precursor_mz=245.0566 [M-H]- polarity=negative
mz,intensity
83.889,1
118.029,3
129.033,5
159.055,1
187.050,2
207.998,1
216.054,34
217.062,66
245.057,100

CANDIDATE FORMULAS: C12H10N2O4 (-0.7 ppm), C9H14ClF3O2 (+1.8 ppm), C12H16ClFS (-2.6 ppm), C13H6N6 (-6.2 ppm), C11H15ClO4 (-8.2 ppm); 24 CHNOPSFCl formulas within 10 ppm
FORMULA: C12H10N2O4
PRECURSOR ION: C12H9N2O4-
NEUTRAL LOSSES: CO (carbon monoxide) to 217.062
RDBE: 9
SMILES: COC(=O)c1cc(-c2ccc3c(c2)OCO3)[nH]n1
INSTRUMENT: Bruker timsTOF Pro 2
COLLISION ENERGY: 20 eV
